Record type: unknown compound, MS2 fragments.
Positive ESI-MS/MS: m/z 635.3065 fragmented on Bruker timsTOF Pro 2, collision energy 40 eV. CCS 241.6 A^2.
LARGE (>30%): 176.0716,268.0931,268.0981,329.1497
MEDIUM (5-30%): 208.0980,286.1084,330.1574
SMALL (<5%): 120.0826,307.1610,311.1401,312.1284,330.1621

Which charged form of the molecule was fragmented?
[2M+Na]+
Elemental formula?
C16H22N2O4
Top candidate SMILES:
CCCCC(NC(=O)c1cc(NC(C)=O)ccc1C)C(=O)O
